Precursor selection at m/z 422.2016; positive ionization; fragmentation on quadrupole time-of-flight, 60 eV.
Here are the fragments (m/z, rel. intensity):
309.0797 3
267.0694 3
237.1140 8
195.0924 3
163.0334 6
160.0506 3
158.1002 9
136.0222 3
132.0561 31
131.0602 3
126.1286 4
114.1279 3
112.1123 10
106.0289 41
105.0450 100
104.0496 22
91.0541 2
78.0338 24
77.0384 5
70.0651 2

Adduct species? [M+H]+
Write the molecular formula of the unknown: C23H27N5OS
Proposed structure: Cc1ccccc1-n1c(SCC(=O)N2CC(C)CC(C)C2)nnc1-c1cccnc1
